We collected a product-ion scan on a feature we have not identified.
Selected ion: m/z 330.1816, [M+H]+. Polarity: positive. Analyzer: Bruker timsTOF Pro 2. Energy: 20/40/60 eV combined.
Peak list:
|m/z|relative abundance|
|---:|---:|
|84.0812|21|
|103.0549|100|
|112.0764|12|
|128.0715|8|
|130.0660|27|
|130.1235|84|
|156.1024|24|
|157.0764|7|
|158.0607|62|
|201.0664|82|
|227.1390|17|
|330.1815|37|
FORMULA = C18H23N3O3
SMILES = CCOCC1CCN(C(=O)NCc2coc(-c3ccccc3)n2)C1
NAME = 3-(ethoxymethyl)-N-[(2-phenyl-1,3-oxazol-4-yl)methyl]pyrrolidine-1-carboxamide
